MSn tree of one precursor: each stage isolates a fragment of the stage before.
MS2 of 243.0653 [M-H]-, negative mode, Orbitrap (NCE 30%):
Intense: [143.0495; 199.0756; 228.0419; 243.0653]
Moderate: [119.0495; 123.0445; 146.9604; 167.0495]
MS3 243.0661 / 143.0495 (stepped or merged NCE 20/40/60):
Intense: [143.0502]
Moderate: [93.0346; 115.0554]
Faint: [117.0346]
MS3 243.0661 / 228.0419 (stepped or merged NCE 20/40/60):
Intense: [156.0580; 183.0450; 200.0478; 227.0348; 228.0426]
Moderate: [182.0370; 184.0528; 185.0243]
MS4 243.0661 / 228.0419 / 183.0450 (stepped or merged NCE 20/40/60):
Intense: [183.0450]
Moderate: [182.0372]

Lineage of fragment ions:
C14H11O4-, minus CH3 gives C13H8O4-, minus CHO2 gives C12H7O2-
From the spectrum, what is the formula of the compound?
C14H12O4
Compound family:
Phenylpropanoids and polyketides / Kavalactones
Which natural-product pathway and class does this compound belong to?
Shikimates and Phenylpropanoids / Styrylpyrones
Tentative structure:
c1c(OC)cc(C=Cc2ccc(O)cc2)oc1=O
Give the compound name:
6-[2-(4-Hydroxyphenyl)ethenyl]-4-methoxypyran-2-one
